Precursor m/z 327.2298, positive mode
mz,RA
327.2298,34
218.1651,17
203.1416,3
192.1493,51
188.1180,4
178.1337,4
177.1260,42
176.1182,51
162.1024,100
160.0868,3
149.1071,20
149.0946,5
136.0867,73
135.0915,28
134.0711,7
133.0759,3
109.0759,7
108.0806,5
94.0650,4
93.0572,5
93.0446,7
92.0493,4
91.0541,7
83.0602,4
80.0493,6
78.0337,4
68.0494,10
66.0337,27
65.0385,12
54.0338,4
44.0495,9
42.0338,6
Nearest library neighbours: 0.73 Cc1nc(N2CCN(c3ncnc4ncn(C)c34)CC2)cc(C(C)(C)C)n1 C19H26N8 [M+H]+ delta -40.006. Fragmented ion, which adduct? [M+H]+. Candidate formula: C18H26N6. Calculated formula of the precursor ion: C18H27N6+. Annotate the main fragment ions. 176.1182 C10H14N3+; 162.1024 C9H12N3+; 136.0867 C7H10N3+. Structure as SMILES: n1cncc(C)c1N1CCN(c2cc(C(C)(C)C)nc(C)n2)CC1. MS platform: Orbitrap ID-X, MSn scans merged into one pseudo-MS2. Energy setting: NCE 20/40/60 merged.
